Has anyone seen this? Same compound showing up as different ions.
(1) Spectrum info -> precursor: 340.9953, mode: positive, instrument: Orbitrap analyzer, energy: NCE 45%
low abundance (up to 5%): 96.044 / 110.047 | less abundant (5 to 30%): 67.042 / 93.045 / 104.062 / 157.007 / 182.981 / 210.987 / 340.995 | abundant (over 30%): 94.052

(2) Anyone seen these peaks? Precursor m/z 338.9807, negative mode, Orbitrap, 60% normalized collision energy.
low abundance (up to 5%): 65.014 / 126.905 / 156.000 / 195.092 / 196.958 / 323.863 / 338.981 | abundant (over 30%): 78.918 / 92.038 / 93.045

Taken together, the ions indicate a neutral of 339.9880 from 340.9953 as [M+H]+; 339.9880 from 338.9807 as [M-H]-.
1. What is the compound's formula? C13H13BrN2O2S
2. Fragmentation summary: from the [M-H]- precursor, 93.045 C5H5N2-; 92.038 C5H4N2-; 78.918 Br-
3. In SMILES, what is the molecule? c1(S(=O)(=O)Nc2ccncc2)cc(C)c(C)cc1Br
4. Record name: 2-bromo-4,5-dimethyl-N-(4-pyridinyl)benzenesulfonamide
